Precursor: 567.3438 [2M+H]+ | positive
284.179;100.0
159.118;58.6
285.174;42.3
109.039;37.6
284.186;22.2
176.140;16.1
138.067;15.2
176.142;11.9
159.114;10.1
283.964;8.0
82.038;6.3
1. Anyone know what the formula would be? C17H21N3O
2. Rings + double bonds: 9
3. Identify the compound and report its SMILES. Cc1ccc(C)c(C2CCCN2C(=O)Cc2ccn[nH]2)c1
4. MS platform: Bruker timsTOF Pro 2
5. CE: stepped 20/40/60 eV
6. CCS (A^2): 232.3
